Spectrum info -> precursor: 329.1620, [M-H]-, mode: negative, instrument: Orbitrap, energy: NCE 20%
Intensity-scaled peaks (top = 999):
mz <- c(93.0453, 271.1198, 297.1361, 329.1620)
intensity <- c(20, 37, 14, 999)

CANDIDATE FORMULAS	C17H22N4O3 (+0.3 ppm), C12H23ClN8O (+2.9 ppm), C14H28F2O4S (+5.0 ppm); 22 CHNOPSFCl formulas within 5 ppm
FORMULA	C17H22N4O3
FRAGMENTS	271.1198 C14H15N4O2-
RDBE	9
SMILES	COCCOc1cc(CNC(=O)C2CCc3nc[nH]c3C2)ccn1
